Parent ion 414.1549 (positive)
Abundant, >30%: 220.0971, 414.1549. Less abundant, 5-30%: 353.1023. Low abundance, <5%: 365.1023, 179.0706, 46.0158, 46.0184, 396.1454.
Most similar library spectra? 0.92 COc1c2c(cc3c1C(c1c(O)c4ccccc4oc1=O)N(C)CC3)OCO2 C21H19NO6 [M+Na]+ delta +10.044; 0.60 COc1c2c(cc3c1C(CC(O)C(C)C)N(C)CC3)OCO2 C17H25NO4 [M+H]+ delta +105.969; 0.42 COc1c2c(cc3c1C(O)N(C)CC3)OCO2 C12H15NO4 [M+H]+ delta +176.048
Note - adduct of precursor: [M+H]+
Candidate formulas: C22H23NO7 (+0.4 ppm), C20H25F2NO4S (+0.9 ppm), C16H24FN7OS2 (+2.0 ppm), C12H25Cl2N9O3 (+4.6 ppm); 71 CHNOPSFCl formulas within 5 ppm
Formula: C22H23NO7
Major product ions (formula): 365.1023 C21H17O6+, 353.1023 C20H17O6+, 220.0971 C12H14NO3+
Which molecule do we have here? Gnoscopine
SMILES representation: COc1ccc2c(c1OC)C(=O)OC2C1c2c(cc3c(c2OC)OCO3)CCN1C
Most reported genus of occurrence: Papaver
Instrument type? Orbitrap ID-X
Energy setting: 20% (normalized)
